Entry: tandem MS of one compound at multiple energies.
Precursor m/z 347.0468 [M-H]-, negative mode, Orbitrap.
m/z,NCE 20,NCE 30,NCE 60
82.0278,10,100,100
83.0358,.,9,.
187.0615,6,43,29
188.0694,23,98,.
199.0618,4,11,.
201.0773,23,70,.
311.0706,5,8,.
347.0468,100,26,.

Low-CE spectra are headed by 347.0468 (C16H13Cl2N4O-); high-CE spectra are headed by 82.0278 (C2H2N4-).
Fragments: 201.0773 C10H9N4O-; 188.0694 C9H8N4O-; 187.0615 C9H7N4O-; 82.0278 C2H2N4-
Formula: C16H14Cl2N4O
Smiles: Clc1ccc(COc2cccc(CNc3ncn[nH]3)c2)c(Cl)c1
Name: N-{3-[(2,4-dichlorobenzyl)oxy]benzyl}-1H-1,2,4-triazol-3-amine
